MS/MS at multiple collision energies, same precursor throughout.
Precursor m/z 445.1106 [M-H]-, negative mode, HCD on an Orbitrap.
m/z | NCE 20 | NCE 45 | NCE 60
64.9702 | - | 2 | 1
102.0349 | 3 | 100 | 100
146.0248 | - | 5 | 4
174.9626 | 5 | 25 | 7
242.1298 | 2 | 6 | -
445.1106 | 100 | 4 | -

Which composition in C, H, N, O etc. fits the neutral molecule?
C21H23ClN4O3S
Can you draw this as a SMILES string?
O=c1c2ccccc2c(CNS(=O)(=O)c2cccc(Cl)c2)nn1CCN1CCCC1
